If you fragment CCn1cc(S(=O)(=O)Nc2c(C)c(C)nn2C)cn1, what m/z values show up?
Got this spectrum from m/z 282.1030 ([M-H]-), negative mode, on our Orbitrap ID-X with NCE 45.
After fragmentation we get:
|M/Z|Relative intensity|assignment|
|:---|:---|:---|
|63.9619|999|O2S-|
|65.0140|136|C3HN2-|
|66.0218|35|C3H2N2-|
|67.0296|364|C3H3N2-|
|72.0449|44||
|93.0453|35|C5H5N2-|
|95.0610|343|C5H7N2-|
|102.9729|26||
|120.0562|146||
|122.0718|112|C6H8N3-|
|124.0875|43|C6H10N3-|
|129.9837|93||
|158.0148|43||
|159.0228|305|C5H7N2O2S-|
|186.0336|61|C6H8N3O2S-|
|225.0444|26|C8H9N4O2S-|
|226.0524|27||
|254.0711|60|C9H12N5O2S-|
|282.1024|205|C11H16N5O2S-|
